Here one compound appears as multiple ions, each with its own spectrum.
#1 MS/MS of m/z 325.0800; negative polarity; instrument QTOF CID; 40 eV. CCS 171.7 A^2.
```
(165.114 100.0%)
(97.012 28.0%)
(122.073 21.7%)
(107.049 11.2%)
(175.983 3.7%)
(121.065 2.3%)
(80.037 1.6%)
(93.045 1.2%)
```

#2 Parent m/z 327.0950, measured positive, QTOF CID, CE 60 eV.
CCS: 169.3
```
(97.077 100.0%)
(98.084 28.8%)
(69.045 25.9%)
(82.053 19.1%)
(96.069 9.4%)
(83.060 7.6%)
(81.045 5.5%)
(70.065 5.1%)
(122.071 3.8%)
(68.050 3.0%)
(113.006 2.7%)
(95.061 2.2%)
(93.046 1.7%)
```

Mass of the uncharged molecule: 326.0873 from 325.0800 as [M-H]-, 326.0877 from 327.0950 as [M+H]+.
FORMULA: C13H18N4O2S2
FRAGMENTS: from the [M+H]+ precursor, 98.084 C5H10N2+; 97.077 C5H9N2+; 96.069 C5H8N2+; 82.053 C4H6N2+; 69.045 C3H5N2+
SMILES: Cc1ccc(S(=O)(=O)N2CCN(C)C(c3ncc[nH]3)C2)s1
NAME: 2-(1H-imidazol-2-yl)-1-methyl-4-[(5-methylthiophen-2-yl)sulfonyl]piperazine
